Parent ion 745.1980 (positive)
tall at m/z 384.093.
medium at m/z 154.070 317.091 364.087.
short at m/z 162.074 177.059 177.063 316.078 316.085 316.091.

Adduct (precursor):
[2M+Na]+
Predicted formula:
C18H14F3N3O2
Deduced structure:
Cc1cc(C(=O)Nc2ccc(OC(F)F)cc2)nn1-c1cccc(F)c1
Which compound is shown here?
N-[4-(difluoromethoxy)phenyl]-1-(3-fluorophenyl)-5-methyl-1H-pyrazole-3-carboxamide
Instrument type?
Bruker timsTOF Pro 2
CE:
60 eV
CCS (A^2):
269.5
